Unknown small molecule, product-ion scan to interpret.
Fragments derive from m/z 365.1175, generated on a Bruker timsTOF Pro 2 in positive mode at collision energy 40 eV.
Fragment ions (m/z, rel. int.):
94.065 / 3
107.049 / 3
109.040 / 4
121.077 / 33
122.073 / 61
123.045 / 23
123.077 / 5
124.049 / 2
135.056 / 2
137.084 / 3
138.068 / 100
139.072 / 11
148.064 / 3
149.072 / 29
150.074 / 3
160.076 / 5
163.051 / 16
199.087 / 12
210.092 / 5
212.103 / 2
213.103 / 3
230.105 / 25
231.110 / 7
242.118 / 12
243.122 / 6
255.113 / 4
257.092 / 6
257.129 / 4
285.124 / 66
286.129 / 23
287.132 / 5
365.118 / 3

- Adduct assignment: [M+H]+
- Determine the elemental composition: C17H20N2O5S
- Proposed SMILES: COc1cc(C)ccc1Oc1ccc(NC(=O)C(C)S(C)(=O)=O)cn1
